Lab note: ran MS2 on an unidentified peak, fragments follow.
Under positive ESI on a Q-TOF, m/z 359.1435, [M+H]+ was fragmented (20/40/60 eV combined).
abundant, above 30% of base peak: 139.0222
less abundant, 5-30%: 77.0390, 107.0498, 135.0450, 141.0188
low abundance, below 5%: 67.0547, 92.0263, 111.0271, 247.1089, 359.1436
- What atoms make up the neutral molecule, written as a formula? C19H22N2O3S
- Canonical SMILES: COc1cccc(C(=O)N2CCN(C(=O)c3cc(C)c(C)s3)CC2)c1
